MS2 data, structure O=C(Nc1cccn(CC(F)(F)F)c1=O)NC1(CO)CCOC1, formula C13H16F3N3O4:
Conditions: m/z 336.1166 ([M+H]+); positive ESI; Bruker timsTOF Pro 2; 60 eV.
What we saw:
193.058 100 C7H8F3N2O+
143.042 95 C6H5F2N2+
83.051 82
174.057 61
184.046 10
255.984 10
140.989 7
169.025 7
